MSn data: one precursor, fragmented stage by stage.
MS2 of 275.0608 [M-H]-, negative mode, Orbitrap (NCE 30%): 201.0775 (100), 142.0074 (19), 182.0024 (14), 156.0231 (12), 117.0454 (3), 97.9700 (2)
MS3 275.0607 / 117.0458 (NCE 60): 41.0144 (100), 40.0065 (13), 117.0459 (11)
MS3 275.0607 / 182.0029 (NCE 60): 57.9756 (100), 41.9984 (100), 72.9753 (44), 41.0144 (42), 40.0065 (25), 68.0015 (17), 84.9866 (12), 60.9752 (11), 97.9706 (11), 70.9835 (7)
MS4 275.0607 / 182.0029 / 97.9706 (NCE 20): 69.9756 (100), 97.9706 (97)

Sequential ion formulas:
C12H11N4O2S-, minus C6H7N gives C6H4N3O2S-
Formula: C12H12N4O2S
Smiles: Cc1n[nH]c(SCC(=O)Nc2ccccc2)nc1=O
